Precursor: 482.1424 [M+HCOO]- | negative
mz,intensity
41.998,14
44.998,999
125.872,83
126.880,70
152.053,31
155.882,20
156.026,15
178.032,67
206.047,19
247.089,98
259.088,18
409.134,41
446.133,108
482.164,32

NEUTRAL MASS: 437.1443
FORMULA: C20H27N3O4S2
GROUPS: amide, sulfonamide, benzene ring, piperidine, thiazole
SMILES: Cc1cccc2sc(N(CC3CCCO3)C(=O)C3CCN(S(C)(=O)=O)CC3)nc12
INSTRUMENT: Orbitrap ID-X
COLLISION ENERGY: merged NCE 15/20/60
